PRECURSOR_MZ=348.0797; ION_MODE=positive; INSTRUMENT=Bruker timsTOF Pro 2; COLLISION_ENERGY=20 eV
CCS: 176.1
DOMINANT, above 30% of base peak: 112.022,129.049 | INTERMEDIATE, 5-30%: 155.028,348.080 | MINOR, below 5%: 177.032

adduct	[M+H]+
formula	C14H13F4N3OS
smiles	Cc1csc(CNC(=O)NC(c2ccc(F)cc2)C(F)(F)F)n1
